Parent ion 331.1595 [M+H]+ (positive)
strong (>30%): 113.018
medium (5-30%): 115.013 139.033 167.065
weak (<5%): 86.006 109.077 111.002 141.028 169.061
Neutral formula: C17H22N4OS
Deduced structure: c1(NC(=O)CC)cccc(NC2CCN(c3nccs3)CC2)c1
Compound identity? N-(3-{[1-(1,3-thiazol-2-yl)piperidin-4-yl]amino}phenyl)propanamide
Instrument: Bruker timsTOF Pro 2
Which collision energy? 40 eV
Collision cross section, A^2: 171.1
